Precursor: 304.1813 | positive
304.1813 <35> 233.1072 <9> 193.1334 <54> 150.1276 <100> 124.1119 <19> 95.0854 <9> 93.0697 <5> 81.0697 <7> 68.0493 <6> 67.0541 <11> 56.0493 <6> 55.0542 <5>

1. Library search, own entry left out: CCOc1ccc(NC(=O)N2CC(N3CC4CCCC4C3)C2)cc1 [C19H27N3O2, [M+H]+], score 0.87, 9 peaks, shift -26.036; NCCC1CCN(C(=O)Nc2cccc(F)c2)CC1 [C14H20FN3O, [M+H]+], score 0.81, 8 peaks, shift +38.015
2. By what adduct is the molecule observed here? [M+H]+
3. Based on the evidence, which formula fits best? C17H22FN3O
4. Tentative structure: O=C(Nc1ccccc1F)N1CC(N2CC3CCCC3C2)C1
5. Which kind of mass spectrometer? Orbitrap ID-X, MSn scans merged into one pseudo-MS2
6. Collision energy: stepped or merged NCE 20/30/40/60
